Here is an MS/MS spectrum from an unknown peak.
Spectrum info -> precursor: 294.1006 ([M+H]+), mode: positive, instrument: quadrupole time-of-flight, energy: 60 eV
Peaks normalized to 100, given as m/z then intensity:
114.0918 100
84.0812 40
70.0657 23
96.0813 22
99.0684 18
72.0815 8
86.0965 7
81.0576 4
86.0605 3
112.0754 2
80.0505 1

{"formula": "C14H16ClN3O2", "name": "4-{[5-(4-chlorophenyl)-1,3,4-oxadiazol-2-yl]methyl}-2-methylmorpholine", "smiles": "CC1CN(Cc2nnc(-c3ccc(Cl)cc3)o2)CCO1"}
